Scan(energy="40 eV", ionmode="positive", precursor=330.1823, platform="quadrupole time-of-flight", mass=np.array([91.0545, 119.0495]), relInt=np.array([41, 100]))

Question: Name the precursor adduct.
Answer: [M+H]+
Question: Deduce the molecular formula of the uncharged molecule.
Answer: C18H23N3O3
Question: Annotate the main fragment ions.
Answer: 119.0495 C8H7O+, 91.0545 C7H7+
Question: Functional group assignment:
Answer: amide; methoxy; benzene ring
Question: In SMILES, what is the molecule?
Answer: COCc1nc(C2CCCCCN2C(=O)c2cccc(C)c2)no1
